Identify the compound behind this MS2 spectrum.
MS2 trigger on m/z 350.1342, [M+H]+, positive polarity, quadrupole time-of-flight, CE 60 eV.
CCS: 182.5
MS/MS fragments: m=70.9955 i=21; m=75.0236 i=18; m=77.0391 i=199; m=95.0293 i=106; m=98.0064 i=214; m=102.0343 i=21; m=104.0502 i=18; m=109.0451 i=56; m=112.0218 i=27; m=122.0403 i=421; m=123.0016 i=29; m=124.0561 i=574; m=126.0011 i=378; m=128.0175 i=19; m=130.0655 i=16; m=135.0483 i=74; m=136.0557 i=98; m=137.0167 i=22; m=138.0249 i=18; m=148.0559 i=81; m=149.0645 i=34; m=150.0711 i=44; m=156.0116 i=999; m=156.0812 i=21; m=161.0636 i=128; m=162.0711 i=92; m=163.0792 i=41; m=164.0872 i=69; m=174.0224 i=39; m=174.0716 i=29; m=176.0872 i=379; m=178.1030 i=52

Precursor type [M+H]+; M(neutral) = 350.1342 - 1.0073 = 349.1269 Da.
Candidates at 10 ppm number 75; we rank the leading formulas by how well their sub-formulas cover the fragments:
C17H20FN3O2S +2.6 ppm, 100%
C14H21F2N3O3S -0.7 ppm, 99%
C15H25FNO3PS -2.2 ppm, 99%
C12H21ClFN7S +5.0 ppm, 99%
Explained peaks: C17H20FN3O2S ties C14H21F2N3O3S. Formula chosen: C17H20FN3O2S (+2.6 ppm, RDBE 9).
Taking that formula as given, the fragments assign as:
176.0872 C11H11FN+, loss of C6H10N2O2S
156.0116 C6H6NO2S+, loss of C11H15FN2
126.0011 C5H4NOS+, loss of C12H17FN2O
124.0561 C7H7FN+, loss of C10H14N2O2S
122.0403 C7H5FN+, loss of C10H16N2O2S
Everything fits COCc1nc(C(=O)NCC2CCN(c3ccccc3F)C2)cs1, a C17H20FN3O2S molecule.
